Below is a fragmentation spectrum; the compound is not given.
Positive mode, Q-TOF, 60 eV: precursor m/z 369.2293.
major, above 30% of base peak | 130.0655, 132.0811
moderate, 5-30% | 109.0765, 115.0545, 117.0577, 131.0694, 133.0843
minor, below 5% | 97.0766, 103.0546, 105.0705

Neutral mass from [M+H]+: 369.2293 - 1.0073 = 368.2220 Da.
Taking C21H28N4O2 from the 41 candidates at 10 ppm (+2.2 ppm error, RDBE 10).
Product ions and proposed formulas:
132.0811 C9H10N+, loss of C12H19N3O2
130.0655 C9H8N+, loss of C12H21N3O2
117.0577 C8H7N+, loss of C13H22N3O2
115.0545 C9H7+, loss of C12H22N4O2
109.0765 C6H9N2+, loss of C15H20N2O2
105.0705 C8H9+, loss of C13H20N4O2
Candidate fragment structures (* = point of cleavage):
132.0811 *C1Cc2ccccc2CN1*
130.0655 *C1Cc2ccccc2CN1*
109.0765 *Cc1cc(C)nn1C
105.0705 *Cc1ccccc1C*
Hence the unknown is n1(C)nc(C)cc1CNC(=O)C1Cc2ccccc2CN1C(=O)CC(C)C, corresponding to C21H28N4O2.
